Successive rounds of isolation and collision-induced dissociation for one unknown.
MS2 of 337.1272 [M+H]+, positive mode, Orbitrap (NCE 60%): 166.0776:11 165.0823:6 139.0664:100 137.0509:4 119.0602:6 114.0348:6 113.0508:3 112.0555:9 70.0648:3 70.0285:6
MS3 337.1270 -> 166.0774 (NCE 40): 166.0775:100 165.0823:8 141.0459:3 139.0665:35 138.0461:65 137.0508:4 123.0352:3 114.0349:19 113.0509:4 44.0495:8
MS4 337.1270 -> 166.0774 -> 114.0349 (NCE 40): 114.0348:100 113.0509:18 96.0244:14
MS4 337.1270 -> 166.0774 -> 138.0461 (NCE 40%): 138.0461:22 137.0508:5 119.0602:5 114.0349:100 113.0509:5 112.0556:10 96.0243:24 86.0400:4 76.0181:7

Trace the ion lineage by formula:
C16H16F3N4O+ -(C8H7F2NO)-> C8H9FN3+ -(C2H4)-> C6H5FN3+
Composition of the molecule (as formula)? C16H15F3N4O. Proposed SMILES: O=C(Nc1cc(F)cc(F)c1)N1CCN(c2ncccc2F)CC1.
